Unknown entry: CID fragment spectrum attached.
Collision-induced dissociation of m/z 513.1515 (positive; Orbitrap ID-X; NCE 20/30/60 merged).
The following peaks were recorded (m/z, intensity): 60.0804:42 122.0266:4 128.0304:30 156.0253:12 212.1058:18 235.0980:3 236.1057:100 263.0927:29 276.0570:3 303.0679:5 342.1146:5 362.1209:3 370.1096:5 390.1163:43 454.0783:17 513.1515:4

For [M+H]+ the neutral molecule weighs 513.1515 - 1.0073 = 512.1442.
Of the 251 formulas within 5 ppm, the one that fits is C24H22F2N6O3S (0.0 ppm, RDBE 16).
Top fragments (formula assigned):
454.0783 C21H14F2N5O3S+, loss of C3H9N
390.1163 C21H14F2N5O+, loss of C3H9NO2S
263.0927 C15H11N4O+, loss of C9H12F2N2O2S
128.0304 C6H4F2N+, loss of C18H19N5O3S
60.0804 C3H10N+, loss of C21H13F2N5O3S
Fragments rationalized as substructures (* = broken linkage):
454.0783 *S(=O)(=O)Nc1ccc(F)c(C(=O)c2c[nH]c3ncc(-c4cnc(C5CC5)nc4)cc23)c1F
390.1163 *Nc1ccc(F)c(C(=O)c2c[nH]c3ncc(-c4cnc(C5CC5)nc4)cc23)c1F
263.0927 *C(=O)c1c[nH]c2ncc(-c3cnc(C4CC4)nc3)cc12
128.0304 *Nc1ccc(F)c(*)c1F
Ontology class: Organic oxygen compounds > Organooxygen compounds > Carbonyl compounds
Output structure CCN(C)S(=O)(=O)Nc1ccc(F)c(C(=O)c2c[nH]c3ncc(-c4cnc(C5CC5)nc4)cc23)c1F, formula C24H22F2N6O3S.
